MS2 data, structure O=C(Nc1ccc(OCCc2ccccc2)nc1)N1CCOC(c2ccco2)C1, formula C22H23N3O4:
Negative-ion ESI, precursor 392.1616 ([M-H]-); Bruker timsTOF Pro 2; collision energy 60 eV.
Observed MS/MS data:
weak	81.032 116.048 133.038 213.065
medium	66.035 84.044 107.023 119.025 120.044 122.059 147.056 186.072
strong	108.032 135.019
CCS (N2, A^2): 233.6
